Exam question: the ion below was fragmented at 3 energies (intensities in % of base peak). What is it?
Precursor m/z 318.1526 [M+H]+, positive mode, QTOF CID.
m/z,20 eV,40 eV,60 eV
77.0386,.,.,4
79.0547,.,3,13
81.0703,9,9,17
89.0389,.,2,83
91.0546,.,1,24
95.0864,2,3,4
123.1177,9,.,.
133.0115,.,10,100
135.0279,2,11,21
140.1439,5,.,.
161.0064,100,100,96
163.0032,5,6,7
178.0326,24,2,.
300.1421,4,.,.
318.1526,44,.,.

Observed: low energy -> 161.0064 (C9H5OS+) base peak; high energy -> 133.0115 (C8H5S+) base peak.
fragments	178.0326 C9H8NOS+, 161.0064 C9H5OS+, 135.0279 C8H7S+, 133.0115 C8H5S+, 91.0546 C7H7+, 81.0703 C6H9+, 79.0547 C6H7+
formula	C18H23NO2S
smiles	C(CO)C(C)C1(CNC(=O)c2csc3ccccc23)CCC1
